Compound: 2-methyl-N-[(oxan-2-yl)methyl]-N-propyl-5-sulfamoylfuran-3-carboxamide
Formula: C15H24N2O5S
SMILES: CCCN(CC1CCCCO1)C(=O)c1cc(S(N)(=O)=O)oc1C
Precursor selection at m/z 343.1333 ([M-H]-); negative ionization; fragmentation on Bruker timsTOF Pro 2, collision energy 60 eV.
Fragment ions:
SMALL | 107.013 [C6H3O2-]
MEDIUM | 166.087 [C9H12NO2-] 143.976 [C4H2NO3S-] 81.035 [C5H5O-]
LARGE | 77.966 [NO2S-]
CCS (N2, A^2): 188.7
